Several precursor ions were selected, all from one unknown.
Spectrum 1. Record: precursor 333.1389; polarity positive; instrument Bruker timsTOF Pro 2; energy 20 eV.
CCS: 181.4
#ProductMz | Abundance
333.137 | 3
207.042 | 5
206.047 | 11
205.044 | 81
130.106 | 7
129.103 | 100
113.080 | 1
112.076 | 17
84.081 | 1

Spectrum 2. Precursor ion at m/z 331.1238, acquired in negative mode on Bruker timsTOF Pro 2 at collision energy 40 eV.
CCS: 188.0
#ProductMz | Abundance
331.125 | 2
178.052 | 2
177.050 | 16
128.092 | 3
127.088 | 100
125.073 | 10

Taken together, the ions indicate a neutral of 332.1316 from 333.1389 as [M+H]+; 332.1311 from 331.1238 as [M-H]-.
{"formula": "C16H20N4O2S", "fragments": "from the [M+H]+ precursor, 205.044 C10H9N2OS+; 129.103 C6H13N2O+; 112.076 C6H10NO+", "smiles": "CCc1ccc2nc(NC(=O)N3CCC(C(N)=O)CC3)sc2c1"}
